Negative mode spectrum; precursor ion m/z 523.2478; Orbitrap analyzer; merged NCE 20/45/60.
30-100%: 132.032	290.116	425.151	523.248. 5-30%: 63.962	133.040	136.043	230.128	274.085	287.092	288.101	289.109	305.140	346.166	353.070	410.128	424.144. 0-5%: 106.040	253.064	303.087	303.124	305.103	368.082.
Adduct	[M-H]-
Neutral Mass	524.2570
Formula	C27H36N6O3S
Fragments	424.144 C21H22N5O3S-, 410.128 C20H20N5O3S-, 353.070 C17H13N4O3S-
Class	Benzenoids > Benzene and substituted derivatives > Benzenesulfonamides
Groups	tertiary amine; aniline nitrogen; sulfonamide; benzene ring; pyrrolidine; pyrimidine
Smiles	Cc1cnc(Nc2ccc(OCCN3CCCC3)cc2)nc1Nc1cccc(S(=O)(=O)NC(C)(C)C)c1
Name	Fedratinib
